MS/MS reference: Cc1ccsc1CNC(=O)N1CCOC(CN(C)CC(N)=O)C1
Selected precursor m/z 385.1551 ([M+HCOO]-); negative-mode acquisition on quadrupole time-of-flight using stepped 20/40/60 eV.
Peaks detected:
strong: 186.125; 339.150
medium: 87.056
weak: 129.067
CCS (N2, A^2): 189.3
